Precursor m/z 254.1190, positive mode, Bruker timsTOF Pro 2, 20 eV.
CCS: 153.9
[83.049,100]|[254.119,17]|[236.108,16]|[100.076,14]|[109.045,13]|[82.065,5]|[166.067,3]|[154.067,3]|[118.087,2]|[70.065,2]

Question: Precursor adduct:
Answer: [M+H]+
Question: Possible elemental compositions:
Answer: C13H16FNO3 (+1.2 ppm), C8H17ClFN5O (+4.6 ppm), C6H13F2N7O2 (+7.3 ppm), C13H19NO2S (-7.6 ppm); 15 CHNOPSFCl formulas within 10 ppm
Question: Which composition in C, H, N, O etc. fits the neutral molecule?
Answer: C13H16FNO3
Question: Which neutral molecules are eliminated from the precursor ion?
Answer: H2O (water) to 236.108
Question: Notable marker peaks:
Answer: 109.045 = fluorobenzyl
Question: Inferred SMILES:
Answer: O=C(Cc1ccccc1F)NCC1(O)CCOC1
